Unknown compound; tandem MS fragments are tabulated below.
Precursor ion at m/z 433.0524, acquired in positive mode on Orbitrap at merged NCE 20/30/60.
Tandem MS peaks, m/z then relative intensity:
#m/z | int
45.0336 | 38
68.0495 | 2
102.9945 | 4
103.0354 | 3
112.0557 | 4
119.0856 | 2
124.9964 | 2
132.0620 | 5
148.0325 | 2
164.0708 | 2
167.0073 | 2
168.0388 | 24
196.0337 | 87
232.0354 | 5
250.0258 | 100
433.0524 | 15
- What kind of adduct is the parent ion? [M+H]+
- Neutral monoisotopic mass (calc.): 432.0446
- Base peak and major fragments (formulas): 250.0258 C8H7F3N3OS+; 196.0337 C7H9ClF2NO+; 45.0336 C2H5O+
- Formula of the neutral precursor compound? C14H14ClF5N4O2S
- Degrees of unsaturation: 7
- Contained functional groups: lactam; methoxy; imidazole; trifluoromethyl
- Proposed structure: COCc1nn2c(CN3CC(CC(F)(F)Cl)CC3=O)c(C(F)(F)F)nc2s1
- Which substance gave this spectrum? Padsevonil
